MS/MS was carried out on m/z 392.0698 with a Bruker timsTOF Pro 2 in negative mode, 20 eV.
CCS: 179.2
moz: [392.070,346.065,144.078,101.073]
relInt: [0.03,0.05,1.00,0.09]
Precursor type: [M+HCOO]-. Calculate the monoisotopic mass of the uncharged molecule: 347.0707. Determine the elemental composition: C13H18ClN3O4S. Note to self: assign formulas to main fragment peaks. 346.065 C13H17ClN3O4S-; 144.078 C5H10N3O2-; 101.073 C4H9N2O-. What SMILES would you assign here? C(CCC(N)=O)NC(=O)NCCS(=O)(=O)c1ccc(Cl)cc1.
